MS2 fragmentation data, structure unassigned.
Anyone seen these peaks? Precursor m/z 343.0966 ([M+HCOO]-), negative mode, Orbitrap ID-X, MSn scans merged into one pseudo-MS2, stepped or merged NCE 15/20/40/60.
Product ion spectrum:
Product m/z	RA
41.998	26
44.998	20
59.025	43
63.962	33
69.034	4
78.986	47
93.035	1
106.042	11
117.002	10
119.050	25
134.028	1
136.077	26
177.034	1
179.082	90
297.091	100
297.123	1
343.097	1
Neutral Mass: 298.0987
Precursor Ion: C14H19N2O6S-
Fragments: 297.091 C13H17N2O4S-; 179.082 C9H11N2O2-; 136.077 C8H10NO-; 119.050 C8H7O-; 78.986 CH3O2S-; 63.962 O2S-; 59.025 CH3N2O-; 41.998 CNO-
Neutral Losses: CH2O2 (formic acid from the adduct) to 297.091
Diagnostic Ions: 41.998 = cyanate
Formula: C13H18N2O4S
Rdbe: 6
Groups: sulfone; phenol; urea; benzene ring
Smiles: O=C(NCCc1ccc(O)cc1)NC1CCS(=O)(=O)C1
